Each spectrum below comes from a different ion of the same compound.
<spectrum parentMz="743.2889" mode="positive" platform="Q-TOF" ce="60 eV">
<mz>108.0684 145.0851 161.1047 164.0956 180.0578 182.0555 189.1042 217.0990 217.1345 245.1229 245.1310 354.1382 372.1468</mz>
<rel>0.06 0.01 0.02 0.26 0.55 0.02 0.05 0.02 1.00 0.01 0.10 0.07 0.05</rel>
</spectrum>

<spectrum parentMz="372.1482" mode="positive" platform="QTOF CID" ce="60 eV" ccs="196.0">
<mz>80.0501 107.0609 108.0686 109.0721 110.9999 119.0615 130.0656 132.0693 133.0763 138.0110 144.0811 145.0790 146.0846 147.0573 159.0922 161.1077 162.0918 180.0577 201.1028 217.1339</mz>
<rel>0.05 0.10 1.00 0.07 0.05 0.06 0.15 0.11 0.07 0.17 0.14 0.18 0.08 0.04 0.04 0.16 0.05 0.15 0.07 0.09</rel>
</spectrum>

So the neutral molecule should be 371.1408 from 743.2889 as [2M+H]+, 371.1409 from 372.1482 as [M+H]+.
FORMULA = C20H22ClN3O2
FRAGMENTS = from the [M+H]+ precursor, 180.0577 C10H11ClN+; 161.1077 C10H13N2+; 138.0110 C7H5ClN+; 130.0656 C9H8N+; 108.0686 C6H8N2+
SMILES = CCC(=O)Nc1ccc(NC2CCCN(c3ccccc3Cl)C2=O)cc1
NAME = N-(4-{[1-(2-chlorophenyl)-2-oxopiperidin-3-yl]amino}phenyl)propanamide
